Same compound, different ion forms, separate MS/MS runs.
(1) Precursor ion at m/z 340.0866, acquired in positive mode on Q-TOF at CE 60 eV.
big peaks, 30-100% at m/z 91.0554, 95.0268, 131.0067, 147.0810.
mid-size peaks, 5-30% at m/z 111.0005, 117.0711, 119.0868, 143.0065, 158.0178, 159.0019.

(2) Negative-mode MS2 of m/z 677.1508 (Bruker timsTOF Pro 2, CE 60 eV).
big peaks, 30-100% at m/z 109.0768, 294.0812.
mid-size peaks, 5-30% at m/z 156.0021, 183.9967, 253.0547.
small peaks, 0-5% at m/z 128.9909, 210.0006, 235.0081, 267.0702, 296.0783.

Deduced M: 339.0793 from 340.0866 as [M+H]+; 339.0790 from 677.1508 as [2M-H]-.
1. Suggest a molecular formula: C15H15ClFN3O3
2. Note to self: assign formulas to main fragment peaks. from the [M+H]+ precursor, 159.0019 C7H5ClFO+; 158.0178 C7H6ClFN+; 143.0065 C7H5ClF+; 131.0067 C6H5ClF+
3. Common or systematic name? 2-(4-chloro-3-fluorophenyl)-2-[(1-propyl-1H-pyrazol-4-yl)formamido]acetic acid
4. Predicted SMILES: CCCn1cc(C(=O)NC(C(=O)O)c2ccc(Cl)c(F)c2)cn1
